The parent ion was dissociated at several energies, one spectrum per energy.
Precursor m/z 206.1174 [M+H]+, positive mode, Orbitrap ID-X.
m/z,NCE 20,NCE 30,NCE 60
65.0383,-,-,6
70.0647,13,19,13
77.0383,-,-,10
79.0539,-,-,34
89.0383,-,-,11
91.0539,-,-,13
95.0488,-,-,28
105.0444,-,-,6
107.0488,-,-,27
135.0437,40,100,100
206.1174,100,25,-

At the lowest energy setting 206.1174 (C12H16NO2+) is the base peak; at the highest, 135.0437 (C8H7O2+) is.
Fragments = 135.0437 C8H7O2+, 107.0488 C7H7O+, 95.0488 C6H7O+, 91.0539 C7H7+, 89.0383 C7H5+, 79.0539 C6H7+, 77.0383 C6H5+, 70.0647 C4H8N+
Formula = C12H15NO2
Smiles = O=C(O)c1cccc(CN2CCCC2)c1
